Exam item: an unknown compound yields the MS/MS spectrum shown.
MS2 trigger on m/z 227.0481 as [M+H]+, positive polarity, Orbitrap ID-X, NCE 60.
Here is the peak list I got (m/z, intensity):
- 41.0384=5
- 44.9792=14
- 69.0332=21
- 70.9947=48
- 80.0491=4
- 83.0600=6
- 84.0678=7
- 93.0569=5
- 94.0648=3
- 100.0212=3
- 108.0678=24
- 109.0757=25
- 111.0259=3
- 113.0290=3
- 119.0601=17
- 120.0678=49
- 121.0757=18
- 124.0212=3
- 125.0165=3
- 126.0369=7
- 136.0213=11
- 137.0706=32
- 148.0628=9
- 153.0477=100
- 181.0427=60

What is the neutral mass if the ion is [M+H]+? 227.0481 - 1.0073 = 226.0408 Da.
Exam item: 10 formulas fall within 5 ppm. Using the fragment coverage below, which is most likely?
C8H12ClFO4 0.0 ppm, 26%
C7H12F2N2S2 -0.8 ppm, 32%
C9H10N2O3S -1.7 ppm, 100%
No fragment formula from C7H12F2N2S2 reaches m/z 181.0427, yet C9H10N2O3S explains it as C8H9N2OS+.
Looks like C9H10N2O3S is the answer: fragments fit, -1.7 ppm, RDBE 6.
How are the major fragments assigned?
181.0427 C8H9N2OS+, loss of formic acid (or H2O + CO) (CH2O2)
153.0477 C7H9N2S+, loss of C2H2O3
136.0213 C7H6NS+, loss of C2H5NO3
125.0165 C5H5N2S+, loss of C4H6O3
69.0332 C4H5O+, loss of C5H6N2O2S
41.0384 C3H5+, loss of C6H6N2O3S
Portions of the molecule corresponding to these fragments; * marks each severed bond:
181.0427 *Cc1csc(N2CCCC2=O)n1
69.0332 *CCCC(*)=O
Confirmed: O=C(O)Cc1csc(N2CCCC2=O)n1 (C9H10N2O3S).
